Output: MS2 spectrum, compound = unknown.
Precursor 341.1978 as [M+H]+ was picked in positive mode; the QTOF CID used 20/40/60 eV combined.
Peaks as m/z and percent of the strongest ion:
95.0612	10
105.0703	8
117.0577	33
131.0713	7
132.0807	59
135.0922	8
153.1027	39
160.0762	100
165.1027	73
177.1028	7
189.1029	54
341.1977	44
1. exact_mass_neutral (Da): 340.1899
2. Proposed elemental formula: C19H24N4O2
3. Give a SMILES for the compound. C1CC(CNC(=O)c2ccc(C3CC3)nc2C)C(c2cnn(C)c2)O1
